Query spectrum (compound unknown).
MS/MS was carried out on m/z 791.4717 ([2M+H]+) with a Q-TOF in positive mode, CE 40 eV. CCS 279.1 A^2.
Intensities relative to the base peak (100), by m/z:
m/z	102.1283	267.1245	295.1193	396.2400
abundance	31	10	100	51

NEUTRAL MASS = 395.2321
PRECURSOR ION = C44H59N10O4+
FRAGMENTS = 396.2400 C22H30N5O2+, 295.1193 C16H15N4O2+, 102.1283 C6H16N+
FORMULA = C22H29N5O2
RDBE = 11
GROUPS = amide, aniline nitrogen, benzene ring, pyrazole
SMILES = Cn1ncc(-c2cc(CNc3ccccc3C(=O)N(CCC)C(C)C)on2)c1C
NAME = 2-({[3-(1,5-dimethyl-1H-pyrazol-4-yl)-1,2-oxazol-5-yl]methyl}amino)-N-(propan-2-yl)-N-propylbenzamide
